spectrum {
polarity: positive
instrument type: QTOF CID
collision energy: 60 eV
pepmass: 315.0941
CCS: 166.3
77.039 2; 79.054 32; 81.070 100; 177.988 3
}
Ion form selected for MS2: [M+Na]+. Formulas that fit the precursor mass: C8H17N6O4P (0.0 ppm), C12H15F3N2O3 (+4.8 ppm), C20H14F2 (-5.1 ppm), C10H12N8O3 (+5.6 ppm), C16H18FO2P (+7.0 ppm); 38 CHNOPSFCl formulas within 10 ppm. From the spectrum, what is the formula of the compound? C12H15F3N2O3. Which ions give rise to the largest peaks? 81.070 C6H9+; 79.054 C6H7+. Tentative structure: CC1(C)CCC(CNC(=O)c2ncoc2C(F)(F)F)O1. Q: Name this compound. N-[(5,5-dimethyloxolan-2-yl)methyl]-5-(trifluoromethyl)-1,3-oxazole-4-carboxamide.
